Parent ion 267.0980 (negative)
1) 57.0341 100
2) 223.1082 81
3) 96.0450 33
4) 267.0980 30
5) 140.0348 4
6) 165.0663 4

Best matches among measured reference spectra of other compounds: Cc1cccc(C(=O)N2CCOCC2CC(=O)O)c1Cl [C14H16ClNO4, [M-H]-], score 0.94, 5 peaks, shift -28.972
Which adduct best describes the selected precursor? [M-H]-
Neutral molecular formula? C12H16N2O5
Which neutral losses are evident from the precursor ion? CO2 (carbon dioxide) to 223.1082
Molecular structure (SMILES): N1(C(=O)c2oc(C)nc2C)CCOCC1CC(=O)O
Instrument: Orbitrap ID-X
CE: NCE 20%
